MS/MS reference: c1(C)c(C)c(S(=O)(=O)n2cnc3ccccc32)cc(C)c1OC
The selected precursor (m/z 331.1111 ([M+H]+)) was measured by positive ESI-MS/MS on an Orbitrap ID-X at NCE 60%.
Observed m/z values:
91.0538[100];
105.0694[82] [C8H9+];
119.0851[48] [C9H11+];
93.0694[37];
79.0538[34];
121.1007[30] [C9H13+];
116.0616[21] [C9H8+];
103.0538[17] [C8H7+];
134.0722[16] [C9H10O+];
117.0694[12] [C9H9+];
149.0956[10] [C10H13O+];
131.0851[10] [C10H11+];
81.0694[9];
95.0487[9];
106.0772[9] [C8H10+];
115.0537[8] [C9H7+]
